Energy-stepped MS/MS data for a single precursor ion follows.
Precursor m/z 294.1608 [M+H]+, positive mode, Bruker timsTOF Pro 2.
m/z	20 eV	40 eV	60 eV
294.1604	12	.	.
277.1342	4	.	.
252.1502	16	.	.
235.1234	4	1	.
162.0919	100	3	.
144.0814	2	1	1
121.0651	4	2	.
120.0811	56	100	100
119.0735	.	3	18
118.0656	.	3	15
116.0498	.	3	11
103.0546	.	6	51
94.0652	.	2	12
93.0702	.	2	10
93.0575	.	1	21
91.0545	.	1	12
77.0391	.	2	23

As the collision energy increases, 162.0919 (C10H12NO+) gives way to 120.0811 (C8H10N+) as the dominant ion.
Fragments	252.1502 C16H18N3+, 162.0919 C10H12NO+, 120.0811 C8H10N+, 119.0735 C8H9N+, 118.0656 C8H8N+, 116.0498 C8H6N+, 103.0546 C8H7+, 94.0652 C6H8N+
Formula	C18H19N3O
Smiles	C(#N)c1cccc(CNCCc2ccc(NC(C)=O)cc2)c1
